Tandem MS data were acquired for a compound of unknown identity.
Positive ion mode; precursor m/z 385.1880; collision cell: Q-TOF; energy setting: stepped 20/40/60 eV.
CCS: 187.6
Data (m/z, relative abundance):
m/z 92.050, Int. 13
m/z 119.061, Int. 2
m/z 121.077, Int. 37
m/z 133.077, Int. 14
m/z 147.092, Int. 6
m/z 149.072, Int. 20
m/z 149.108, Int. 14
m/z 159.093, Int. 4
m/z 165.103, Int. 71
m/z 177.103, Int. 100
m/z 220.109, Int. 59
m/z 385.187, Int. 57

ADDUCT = [M+H]+
NEUTRAL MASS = 384.1798
PRECURSOR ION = C20H25N4O4+
FRAGMENTS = 220.109 C11H14N3O2+; 177.103 C10H13N2O+; 165.103 C9H13N2O+; 149.108 C9H13N2+; 149.072 C8H9N2O+; 133.077 C8H9N2+; 121.077 C7H9N2+; 92.050 C6H6N+
FORMULA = C20H24N4O4
RDBE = 11
GROUPS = urea, benzene ring, pyridine, morpholine
NAME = 3-[(2,3-dihydro-1,4-benzodioxin-2-yl)methyl]-1-{[2-(morpholin-4-yl)pyridin-3-yl]methyl}urea
SMILES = O=C(NCc1cccnc1N1CCOCC1)NCC1COc2ccccc2O1
